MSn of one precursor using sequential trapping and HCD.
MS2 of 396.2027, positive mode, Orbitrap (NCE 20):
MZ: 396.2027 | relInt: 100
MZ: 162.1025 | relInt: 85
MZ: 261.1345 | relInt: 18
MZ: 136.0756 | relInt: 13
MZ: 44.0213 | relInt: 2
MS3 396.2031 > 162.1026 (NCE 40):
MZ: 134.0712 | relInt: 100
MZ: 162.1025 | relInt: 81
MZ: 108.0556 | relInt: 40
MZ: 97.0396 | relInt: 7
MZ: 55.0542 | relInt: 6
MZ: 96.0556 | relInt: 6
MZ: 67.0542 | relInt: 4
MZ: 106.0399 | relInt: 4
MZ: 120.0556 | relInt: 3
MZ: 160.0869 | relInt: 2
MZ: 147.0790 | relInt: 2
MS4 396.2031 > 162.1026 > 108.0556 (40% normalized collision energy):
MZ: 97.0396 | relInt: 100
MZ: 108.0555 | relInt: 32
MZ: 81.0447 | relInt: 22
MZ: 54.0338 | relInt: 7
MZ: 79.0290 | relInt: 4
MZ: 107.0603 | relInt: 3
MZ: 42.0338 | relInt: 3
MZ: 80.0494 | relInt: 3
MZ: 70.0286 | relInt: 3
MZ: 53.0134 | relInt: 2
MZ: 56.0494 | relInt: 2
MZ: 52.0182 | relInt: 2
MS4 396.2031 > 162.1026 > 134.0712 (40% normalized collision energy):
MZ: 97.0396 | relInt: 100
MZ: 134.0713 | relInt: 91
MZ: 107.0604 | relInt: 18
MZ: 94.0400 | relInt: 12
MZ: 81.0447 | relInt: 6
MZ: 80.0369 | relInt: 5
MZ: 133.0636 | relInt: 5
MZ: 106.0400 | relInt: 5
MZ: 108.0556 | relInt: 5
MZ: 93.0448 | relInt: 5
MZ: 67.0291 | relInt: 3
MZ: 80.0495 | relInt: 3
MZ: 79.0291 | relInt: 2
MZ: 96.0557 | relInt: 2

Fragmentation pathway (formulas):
C21H26N5O3+ -(C12H14N2O3)-> C9H12N3+ -(C4H6)-> C5H6N3+
C21H26N5O3+ -(C12H14N2O3)-> C9H12N3+ -(C2H4)-> C7H8N3+
Adduct: [M+H]+
Formula: C21H25N5O3
Smiles: COc1ccccc1N1CC(C(=O)NC2CCCN(c3ncccn3)C2)CC1=O
